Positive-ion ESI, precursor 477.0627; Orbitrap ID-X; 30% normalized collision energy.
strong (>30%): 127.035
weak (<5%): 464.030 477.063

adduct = [M+H]+
formula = C22H19BrF2N2O3
fragments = 127.035 C7H5F2+
class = Benzoic acids and derivatives
smiles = CNC(=O)c1ccc(C)c(-n2c(C)cc(OCc3ccc(F)cc3F)c(Br)c2=O)c1
